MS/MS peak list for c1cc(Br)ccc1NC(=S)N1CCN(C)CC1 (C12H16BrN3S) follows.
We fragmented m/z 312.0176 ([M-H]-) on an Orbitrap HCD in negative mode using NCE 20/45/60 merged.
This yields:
{57.9751, 283}[CNS-]  {78.9184, 476}[Br-]  {211.9170, 94}[C7H3BrNS-]  {312.0173, 1000}[C12H15BrN3S-]
